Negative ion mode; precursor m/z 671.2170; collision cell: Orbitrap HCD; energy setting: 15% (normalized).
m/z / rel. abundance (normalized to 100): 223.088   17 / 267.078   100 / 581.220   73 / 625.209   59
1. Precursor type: [M+HCOO]-
2. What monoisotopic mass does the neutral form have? 626.2188
3. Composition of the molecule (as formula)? C31H32F2N4O8
4. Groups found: carboxylic acid; amide; alcohol; aniline nitrogen; carbamate; benzene ring; pyridine
5. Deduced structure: c1(N2CCC(O)(COc3ccc(N4CC(CNC(C)=O)OC4=O)cc3F)CC2)cc2c(cc1F)c(=O)c(C(=O)O)cn2C1CC1
